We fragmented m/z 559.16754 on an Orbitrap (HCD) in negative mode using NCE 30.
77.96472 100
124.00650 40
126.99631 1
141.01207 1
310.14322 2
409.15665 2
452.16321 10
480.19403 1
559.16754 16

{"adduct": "[M-H]-", "formula": "C26H32N4O6S2", "precursor_ion": "C26H31N4O6S2-", "smiles": "CCNS(=O)(=O)NC(=O)c1csc(CN(CCCc2ccccc2)C(=O)c2cc(OC)c(C)c(OC)c2)n1"}
